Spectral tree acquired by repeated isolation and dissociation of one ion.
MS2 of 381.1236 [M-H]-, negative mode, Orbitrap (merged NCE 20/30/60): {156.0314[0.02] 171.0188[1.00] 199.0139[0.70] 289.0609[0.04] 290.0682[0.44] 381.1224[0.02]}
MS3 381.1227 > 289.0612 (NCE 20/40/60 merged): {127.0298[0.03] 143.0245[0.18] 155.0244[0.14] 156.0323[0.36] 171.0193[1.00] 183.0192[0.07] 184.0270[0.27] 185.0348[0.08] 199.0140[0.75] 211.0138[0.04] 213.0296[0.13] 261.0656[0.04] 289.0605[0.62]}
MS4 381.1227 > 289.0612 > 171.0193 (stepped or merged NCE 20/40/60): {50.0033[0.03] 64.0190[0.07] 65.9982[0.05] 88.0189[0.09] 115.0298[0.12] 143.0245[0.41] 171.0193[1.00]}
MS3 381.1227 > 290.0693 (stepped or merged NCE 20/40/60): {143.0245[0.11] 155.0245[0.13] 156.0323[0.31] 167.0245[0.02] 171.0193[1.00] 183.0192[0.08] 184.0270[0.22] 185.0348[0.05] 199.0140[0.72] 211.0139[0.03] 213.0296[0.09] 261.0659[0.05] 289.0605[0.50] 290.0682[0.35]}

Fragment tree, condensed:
C24H17N2O3- -(C7H8)-> C17H9N2O3- -(C8H6O)-> C9H3N2O2-
C24H17N2O3- -(C7H7)-> C17H10N2O3-
MolecularFormula: C24H18N2O3
SMILES: N#Cc1c[nH]c2cc(OCc3ccccc3)c(OCc3ccccc3)cc2c1=O
